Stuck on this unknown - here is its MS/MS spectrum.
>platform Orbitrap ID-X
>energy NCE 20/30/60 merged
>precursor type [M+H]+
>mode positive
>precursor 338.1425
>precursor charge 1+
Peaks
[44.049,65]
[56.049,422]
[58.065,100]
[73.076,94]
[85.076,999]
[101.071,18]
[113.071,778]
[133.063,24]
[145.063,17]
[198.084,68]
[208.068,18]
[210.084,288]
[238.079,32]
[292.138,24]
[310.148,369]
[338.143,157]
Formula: C15H17F2N5O2
Smiles: O=C1CN(CC(=O)Nc2nn(CC(F)F)c3ccccc23)CCN1
